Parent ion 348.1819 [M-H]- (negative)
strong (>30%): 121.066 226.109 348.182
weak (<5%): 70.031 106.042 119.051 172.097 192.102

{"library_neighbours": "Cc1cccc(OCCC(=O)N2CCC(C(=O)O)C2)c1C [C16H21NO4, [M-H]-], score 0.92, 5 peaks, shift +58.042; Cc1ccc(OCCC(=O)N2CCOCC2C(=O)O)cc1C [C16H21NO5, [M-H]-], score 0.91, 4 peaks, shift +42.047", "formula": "C19H27NO5", "fragments": "226.109 C11H16NO4-; 121.066 C8H9O-; 70.031 C3H4NO-", "smiles": "O=C(O)C(CNC(=O)CCOc1cccc(C)c1C)C1CCOCC1", "instrument": "Bruker timsTOF Pro 2", "collision_energy": "stepped 20/40/60 eV", "ccs": "192.6"}
